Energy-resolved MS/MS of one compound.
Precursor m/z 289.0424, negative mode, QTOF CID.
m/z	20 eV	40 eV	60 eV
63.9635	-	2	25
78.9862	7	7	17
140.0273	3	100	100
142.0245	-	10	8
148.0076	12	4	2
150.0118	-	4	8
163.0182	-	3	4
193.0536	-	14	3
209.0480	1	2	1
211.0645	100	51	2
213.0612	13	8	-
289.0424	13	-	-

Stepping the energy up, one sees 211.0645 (C10H12ClN2O-) lose its lead to 140.0273 (C7H7ClN-).
adduct: [M-H]-
formula: C11H15ClN2O3S
smiles: Cc1cc(Cl)ccc1NC(=O)CN(C)S(C)(=O)=O
